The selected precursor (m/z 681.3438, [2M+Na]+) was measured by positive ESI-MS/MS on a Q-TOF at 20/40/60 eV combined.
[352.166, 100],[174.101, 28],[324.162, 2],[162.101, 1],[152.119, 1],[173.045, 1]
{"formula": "C16H20FN7", "fragments": "352.166 C16H20FN7Na+, 174.101 C8H13N3Na+", "rdbe": "10", "smiles": "Cc1ccc(F)c(-n2nnnc2CNC(C)Cn2cc(C)cn2)c1", "name": "{[1-(2-fluoro-5-methylphenyl)-1H-1,2,3,4-tetrazol-5-yl]methyl}[1-(4-methyl-1H-pyrazol-1-yl)propan-2-yl]amine"}
